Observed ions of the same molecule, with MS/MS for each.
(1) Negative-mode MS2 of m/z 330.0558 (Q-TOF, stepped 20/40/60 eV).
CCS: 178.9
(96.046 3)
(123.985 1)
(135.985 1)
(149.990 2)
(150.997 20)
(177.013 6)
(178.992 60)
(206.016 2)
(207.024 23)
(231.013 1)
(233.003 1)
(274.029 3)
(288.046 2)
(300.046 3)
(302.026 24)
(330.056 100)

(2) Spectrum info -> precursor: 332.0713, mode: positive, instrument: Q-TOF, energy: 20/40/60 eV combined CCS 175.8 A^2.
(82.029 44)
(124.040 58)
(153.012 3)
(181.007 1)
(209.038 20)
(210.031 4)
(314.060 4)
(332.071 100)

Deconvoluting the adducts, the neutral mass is 331.0631 from 330.0558 as [M-H]-; 331.0640 from 332.0713 as [M+H]+.
From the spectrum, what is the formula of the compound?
C15H13N3O4S
Which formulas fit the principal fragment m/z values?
from the [M-H]- precursor, 302.026 C13H8N3O4S-, 207.024 C9H7N2O2S-, 178.992 C7H3N2O2S-, 177.013 C8H5N2OS-, 150.997 C6H3N2OS-
SMILES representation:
Cc1noc(C)c1C(=O)Nc1nc2cc3c(cc2s1)OCCO3
